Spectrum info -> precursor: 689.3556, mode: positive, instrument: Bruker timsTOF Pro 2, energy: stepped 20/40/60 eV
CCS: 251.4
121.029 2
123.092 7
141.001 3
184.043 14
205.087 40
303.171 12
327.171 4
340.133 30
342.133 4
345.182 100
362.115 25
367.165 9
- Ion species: [2M+H]+
- Give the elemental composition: C19H24N2O4
- Which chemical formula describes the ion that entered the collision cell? C38H49N4O8+
- Assign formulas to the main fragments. 345.182 C19H25N2O4+, 327.171 C19H23N2O3+, 303.171 C17H23N2O3+, 205.087 C12H13O3+, 123.092 C7H11N2+
- Translate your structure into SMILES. O=C1CC2CCC(CN1)N2C(=O)c1cccc(OCC2CCCO2)c1
